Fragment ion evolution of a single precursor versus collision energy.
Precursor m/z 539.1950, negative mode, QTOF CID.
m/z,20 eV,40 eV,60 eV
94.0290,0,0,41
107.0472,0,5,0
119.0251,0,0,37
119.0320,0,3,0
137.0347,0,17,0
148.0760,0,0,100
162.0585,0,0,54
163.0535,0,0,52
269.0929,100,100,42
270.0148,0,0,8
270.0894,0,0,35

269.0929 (C15H13N2O3-) is most intense at low collision energy but is overtaken by 148.0760 (C9H10NO-) at high collision energy.
Adduct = [2M-H]-
Fragments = 269.0929 C15H13N2O3-; 148.0760 C9H10NO-; 137.0347 C6H5N2O2-; 119.0251 C6H3N2O-; 94.0290 C5H4NO-
Formula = C15H14N2O3
Smiles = O=C(NC1COc2ccccc2C1)c1ccc(O)nc1
